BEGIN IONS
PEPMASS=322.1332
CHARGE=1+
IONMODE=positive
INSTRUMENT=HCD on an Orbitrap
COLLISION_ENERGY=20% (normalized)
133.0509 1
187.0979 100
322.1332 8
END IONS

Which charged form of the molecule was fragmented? [M+H]+. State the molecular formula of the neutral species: C14H19N5O2S. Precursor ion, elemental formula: C14H20N5O2S+. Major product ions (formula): 187.0979 C10H11N4+. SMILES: CN(C1CCCN(c2nccc(C#N)n2)C1)S(=O)(=O)C1CC1.
